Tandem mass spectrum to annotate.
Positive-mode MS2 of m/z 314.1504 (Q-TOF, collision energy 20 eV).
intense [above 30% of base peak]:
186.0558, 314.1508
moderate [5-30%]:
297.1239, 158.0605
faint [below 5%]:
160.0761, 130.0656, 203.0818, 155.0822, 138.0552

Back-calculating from [M+H]+, 314.1504 - 1.0073 yields a neutral mass of 313.1431 Da.
Within 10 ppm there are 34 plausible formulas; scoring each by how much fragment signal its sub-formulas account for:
C9H21ClFN7O2 +0.6 ppm, 96%
C8H21FN7O3P +1.2 ppm, 99%
C17H19N3O3 +1.5 ppm, 100%
C11H20N7O2P +4.8 ppm, 100%
Fragment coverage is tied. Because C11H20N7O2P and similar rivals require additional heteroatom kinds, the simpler C17H19N3O3 is chosen (+1.5 ppm; RDBE 10).
Product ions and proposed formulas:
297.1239 C17H17N2O3+, loss of ammonia (H3N)
186.0558 C11H8NO2+, loss of C6H12N2O
160.0761 C10H10NO+, loss of C7H10N2O2
158.0605 C10H8NO+, loss of C7H12N2O2
Substructures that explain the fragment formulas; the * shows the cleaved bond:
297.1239 *C(=O)C1CCC(NC(=O)c2oc(-c3ccccc3)nc2C)C1
186.0558 *C(=O)c1oc(-c2ccccc2)nc1C
160.0761 *c1oc(-c2ccccc2)nc1C
158.0605 *c1oc(-c2ccccc2)nc1C
Confirmed: Cc1nc(-c2ccccc2)oc1C(=O)NC1CCC(C(N)=O)C1 (C17H19N3O3).
